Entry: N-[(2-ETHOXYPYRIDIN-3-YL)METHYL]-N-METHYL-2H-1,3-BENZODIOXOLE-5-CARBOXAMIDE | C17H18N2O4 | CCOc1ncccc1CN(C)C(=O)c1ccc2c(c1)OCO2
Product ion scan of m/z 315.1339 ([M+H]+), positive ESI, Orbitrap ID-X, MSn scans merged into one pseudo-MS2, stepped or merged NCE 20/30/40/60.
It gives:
strong (>30%): 65.0385 80.0493 108.0442 136.0755 149.0232
medium (5-30%): 53.0385 58.0286 92.0493 110.0599 121.0282 180.0655 315.1341
